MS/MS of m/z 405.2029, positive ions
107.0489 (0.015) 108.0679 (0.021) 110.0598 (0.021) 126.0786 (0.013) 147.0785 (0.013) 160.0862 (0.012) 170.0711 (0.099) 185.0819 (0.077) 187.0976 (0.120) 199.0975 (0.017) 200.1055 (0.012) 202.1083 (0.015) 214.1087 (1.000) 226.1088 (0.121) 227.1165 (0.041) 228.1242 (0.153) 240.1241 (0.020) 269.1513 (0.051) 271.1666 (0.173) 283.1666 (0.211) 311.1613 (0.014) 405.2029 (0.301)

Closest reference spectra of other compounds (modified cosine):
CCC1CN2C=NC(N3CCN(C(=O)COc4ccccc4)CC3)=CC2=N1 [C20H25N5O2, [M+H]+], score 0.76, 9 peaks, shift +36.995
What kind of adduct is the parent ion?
[M+H]+
Which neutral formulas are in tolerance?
C22H24N6O2 (-1.1 ppm), C20H34FO3PS (+1.5 ppm), C19H30F6S (-4.0 ppm); 61 CHNOPSFCl formulas within 5 ppm
Formula:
C22H24N6O2
Main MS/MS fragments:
283.1666 C15H19N6+; 271.1666 C14H19N6+; 228.1242 C12H14N5+; 226.1088 C12H12N5+; 214.1087 C11H12N5+; 187.0976 C10H11N4+; 185.0819 C10H9N4+; 170.0711 C10H8N3+
Functional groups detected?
amide, benzene ring, pyridine, piperazine
Proposed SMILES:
Cc1ccnc(Nc2ccc(N3CCN(C(=O)COc4ccccc4)CC3)nn2)c1
Which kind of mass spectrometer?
Orbitrap ID-X
CE:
NCE 45%
